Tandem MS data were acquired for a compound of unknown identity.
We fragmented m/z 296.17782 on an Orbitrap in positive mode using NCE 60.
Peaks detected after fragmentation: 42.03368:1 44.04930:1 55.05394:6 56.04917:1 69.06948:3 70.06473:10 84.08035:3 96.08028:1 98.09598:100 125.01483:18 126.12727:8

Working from [M+H]+: M = 296.17782 - 1.0073 = 295.1705 Da.
Accurate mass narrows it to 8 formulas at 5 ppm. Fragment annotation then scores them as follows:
C12H23F2N3O3 -0.7 ppm, 88%
C17H26ClNO +0.9 ppm, 100%
C16H26NO2P +1.4 ppm, 100%
C15H22FN3O2 +3.2 ppm, 100%
Fragment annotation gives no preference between C17H26ClNO and C16H26NO2P; C17H26ClNO is the formula (+0.9 ppm, RDBE 5).
Diagnostic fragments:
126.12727 C8H16N+, loss of C9H11ClO
125.01483 C7H6Cl+, loss of C10H21NO; chlorobenzyl
98.09598 C6H12N+, loss of C11H15ClO
70.06473 C4H8N+, loss of C13H19ClO
55.05394 C4H7+, loss of C13H20ClNO
Give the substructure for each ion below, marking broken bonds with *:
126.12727 *CCCN1CCCCC1
125.01483 *Cc1ccc(Cl)cc1
98.09598 *CN1CCCCC1
Annotated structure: Pitolisant (C17H26ClNO), Clc1ccc(CCCOCCCN2CCCCC2)cc1
